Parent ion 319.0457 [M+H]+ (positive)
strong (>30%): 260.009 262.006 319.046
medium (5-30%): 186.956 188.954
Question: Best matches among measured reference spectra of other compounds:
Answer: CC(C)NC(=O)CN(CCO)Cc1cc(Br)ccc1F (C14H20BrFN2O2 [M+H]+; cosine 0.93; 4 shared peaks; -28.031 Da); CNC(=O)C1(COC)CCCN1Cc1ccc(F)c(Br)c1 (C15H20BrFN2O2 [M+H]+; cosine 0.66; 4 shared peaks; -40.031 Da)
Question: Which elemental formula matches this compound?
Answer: C12H16BrFN2O2
Question: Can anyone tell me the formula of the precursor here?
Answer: C12H17BrFN2O2+
Question: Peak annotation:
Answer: 260.009 C10H12BrFNO+; 186.956 C7H5BrF+
Question: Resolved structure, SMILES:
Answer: CNC(=O)CN(CCO)Cc1cc(Br)ccc1F
Question: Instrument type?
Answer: Bruker timsTOF Pro 2
Question: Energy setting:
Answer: 20 eV
Question: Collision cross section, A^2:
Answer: 160.9
